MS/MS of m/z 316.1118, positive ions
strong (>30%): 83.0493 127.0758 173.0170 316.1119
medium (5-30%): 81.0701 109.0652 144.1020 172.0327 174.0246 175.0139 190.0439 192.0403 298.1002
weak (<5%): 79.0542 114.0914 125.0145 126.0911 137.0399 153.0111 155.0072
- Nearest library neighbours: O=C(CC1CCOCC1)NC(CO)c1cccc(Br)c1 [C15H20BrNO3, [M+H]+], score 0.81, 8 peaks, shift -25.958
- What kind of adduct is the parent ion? [M+H]+
- Neutral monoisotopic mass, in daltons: 315.1037
- What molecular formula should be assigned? C15H19ClFNO3
- To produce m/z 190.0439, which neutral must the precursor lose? C7H10O2
- From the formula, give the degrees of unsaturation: 6
- Any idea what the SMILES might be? O=C(CCC1CCOC1)NC(CO)c1ccc(Cl)c(F)c1
- Instrument: Bruker timsTOF Pro 2
- Collision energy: 20 eV
- CCS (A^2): 174.6
